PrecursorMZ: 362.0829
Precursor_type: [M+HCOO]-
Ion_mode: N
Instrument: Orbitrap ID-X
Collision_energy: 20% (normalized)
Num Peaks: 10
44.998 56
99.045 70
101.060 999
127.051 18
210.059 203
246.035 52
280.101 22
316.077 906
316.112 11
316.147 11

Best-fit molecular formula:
C14H20ClNO3S
Structure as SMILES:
C1CCC1(O)C(O)C(=O)NCCCCc1ccc(Cl)s1
